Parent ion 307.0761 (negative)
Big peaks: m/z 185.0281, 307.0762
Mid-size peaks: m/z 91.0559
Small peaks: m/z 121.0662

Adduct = [M-H]-
Formula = C14H16N2O4S
Smiles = COCc1ccccc1S(=O)(=O)Nc1nocc1C1CC1
Instrument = Bruker timsTOF Pro 2
Collision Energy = 20/40/60 eV combined
Ccs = 168.2
